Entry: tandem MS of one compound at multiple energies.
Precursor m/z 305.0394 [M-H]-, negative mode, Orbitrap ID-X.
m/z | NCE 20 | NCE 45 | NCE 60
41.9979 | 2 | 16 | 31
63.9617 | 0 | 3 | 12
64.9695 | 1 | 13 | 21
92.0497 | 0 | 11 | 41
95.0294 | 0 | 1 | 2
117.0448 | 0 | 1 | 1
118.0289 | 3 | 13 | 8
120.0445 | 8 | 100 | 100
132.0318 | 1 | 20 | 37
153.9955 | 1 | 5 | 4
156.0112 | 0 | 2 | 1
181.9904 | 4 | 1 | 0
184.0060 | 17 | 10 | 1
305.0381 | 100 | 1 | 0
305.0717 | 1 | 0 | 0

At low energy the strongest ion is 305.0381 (C14H10FN2O3S-), but at high energy 120.0445 (C7H6NO-) outgrows it.
Fragments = 184.0060 C7H6NO3S-, 132.0318 C7H4N2O-, 120.0445 C7H6NO-, 118.0289 C7H4NO-, 92.0497 C6H6N-, 64.9695 HO2S-, 63.9617 O2S-, 41.9979 CNO-
Formula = C14H11FN2O3S
Smiles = N1(Cc2ccc(F)cc2)C(=O)Nc2ccccc2S1(=O)=O
